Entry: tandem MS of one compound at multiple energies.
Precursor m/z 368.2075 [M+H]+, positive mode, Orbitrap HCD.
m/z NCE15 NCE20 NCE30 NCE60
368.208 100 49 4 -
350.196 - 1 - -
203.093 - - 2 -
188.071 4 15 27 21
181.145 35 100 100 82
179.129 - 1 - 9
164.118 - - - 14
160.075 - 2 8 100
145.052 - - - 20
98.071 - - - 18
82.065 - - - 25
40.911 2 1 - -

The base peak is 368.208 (C20H26N5O2+) when the collision energy is low and 160.075 (C10H10NO+) when it is high.
- Propose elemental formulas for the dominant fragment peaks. 188.071 C11H10NO2+, 181.145 C9H17N4+, 164.118 C9H14N3+, 160.075 C10H10NO+, 98.071 C4H8N3+, 82.065 C5H8N+
- Empirical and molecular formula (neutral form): C20H25N5O2
- Name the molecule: 1-[4-(4-ethyl-4H-1,2,4-triazol-3-yl)piperidin-1-yl]-2-(5-methoxy-1H-indol-3-yl)ethan-1-one
- Proposed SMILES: CCn1cnnc1C1CCN(C(=O)Cc2c[nH]c3ccc(OC)cc23)CC1
